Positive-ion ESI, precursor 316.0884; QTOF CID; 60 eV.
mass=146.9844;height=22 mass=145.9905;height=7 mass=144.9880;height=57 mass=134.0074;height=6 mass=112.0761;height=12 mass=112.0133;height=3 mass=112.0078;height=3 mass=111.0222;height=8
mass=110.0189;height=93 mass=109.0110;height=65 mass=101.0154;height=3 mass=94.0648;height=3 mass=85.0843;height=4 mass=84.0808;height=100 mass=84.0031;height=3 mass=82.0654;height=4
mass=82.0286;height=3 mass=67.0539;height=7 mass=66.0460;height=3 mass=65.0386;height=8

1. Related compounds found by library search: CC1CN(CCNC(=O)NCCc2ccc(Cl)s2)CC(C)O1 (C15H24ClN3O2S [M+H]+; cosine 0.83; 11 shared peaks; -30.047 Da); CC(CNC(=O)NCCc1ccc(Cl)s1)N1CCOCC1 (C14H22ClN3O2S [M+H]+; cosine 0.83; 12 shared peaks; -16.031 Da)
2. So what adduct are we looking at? [M+H]+
3. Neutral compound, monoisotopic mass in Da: 315.0808
4. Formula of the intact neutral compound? C13H18ClN3O2S
5. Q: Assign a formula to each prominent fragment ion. 144.9880 C6H6ClS+; 112.0761 C6H10NO+; 110.0189 C6H6S+; 109.0110 C6H5S+; 84.0808 C5H10N+
6. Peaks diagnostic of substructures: 84.0808 = tetrahydropyridinium (piperidine type)
7. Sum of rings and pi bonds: 6
8. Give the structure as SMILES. C1C(C(=O)NCCc2ccc(Cl)s2)CCCN1C(N)=O
